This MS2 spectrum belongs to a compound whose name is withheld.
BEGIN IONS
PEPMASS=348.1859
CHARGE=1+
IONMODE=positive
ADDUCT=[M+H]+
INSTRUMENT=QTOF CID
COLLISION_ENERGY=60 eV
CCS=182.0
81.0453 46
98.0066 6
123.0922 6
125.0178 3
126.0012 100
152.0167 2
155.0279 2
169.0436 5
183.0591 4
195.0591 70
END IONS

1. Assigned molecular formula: C17H25N5OS
2. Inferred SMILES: Cc1nc(C(=O)N2CCCN(Cc3nccn3C(C)C)CC2)cs1
